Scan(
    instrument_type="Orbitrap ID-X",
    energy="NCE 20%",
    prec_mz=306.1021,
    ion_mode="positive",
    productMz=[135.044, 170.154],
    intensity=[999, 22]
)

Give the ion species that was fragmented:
[M+H]+
Write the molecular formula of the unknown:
C13H15N5O2S
Annotate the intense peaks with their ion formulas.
135.044 C8H7O2+
Canonical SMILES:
COc1ccc(C(=O)N2CCSCC2c2nn[nH]n2)cc1
